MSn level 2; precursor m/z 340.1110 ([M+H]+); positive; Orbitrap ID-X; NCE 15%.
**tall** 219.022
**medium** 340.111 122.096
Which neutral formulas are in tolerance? C18H17N3O2S (-1.3 ppm), C12H22ClF4NOS (-2.8 ppm), C20H18ClNO2 (+3.3 ppm); 37 CHNOPSFCl formulas within 5 ppm
Formula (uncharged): C18H17N3O2S
Assign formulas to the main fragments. 219.022 C10H7N2O2S+, 122.096 C8H12N+
Molecular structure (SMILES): Cc1cccc(C)c1NC(=O)CSc1nc(=O)c2ccccc2[nH]1
